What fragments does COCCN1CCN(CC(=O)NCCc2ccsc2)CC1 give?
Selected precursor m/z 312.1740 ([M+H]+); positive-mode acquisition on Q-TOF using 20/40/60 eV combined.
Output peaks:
mz,intensity,formula
70.0652,8,C4H8N+
82.0653,5,C5H8N+
83.0605,4,C4H7N2+
97.0763,16,C5H9N2+
98.0840,56,C5H10N2+
111.0264,3,C6H7S+
112.0995,3,C6H12N2+
114.0917,12,C6H12NO+
125.1076,5,C7H13N2+
142.1105,10,C7H14N2O+
157.1342,48,C8H17N2O+
312.1746,100,C15H26N3O2S+
CCS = 170.7
